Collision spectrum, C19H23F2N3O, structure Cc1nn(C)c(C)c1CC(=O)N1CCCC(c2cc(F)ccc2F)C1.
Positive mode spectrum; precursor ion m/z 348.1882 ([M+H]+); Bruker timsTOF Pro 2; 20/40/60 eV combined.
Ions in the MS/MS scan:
[348.1888,94] "C19H24F2N3O+"
[278.1654,6] "C18H20N3+"
[198.1091,7] "C11H14F2N+"
[157.0761,7]
[156.0690,3]
[151.0871,7] "C8H11N2O+"
[127.0355,6] "C7H5F2+"
[123.0920,100] "C7H11N2+"
[109.0762,2] "C6H9N2+"
[82.0648,6] "C5H8N+"
CCS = 186.1
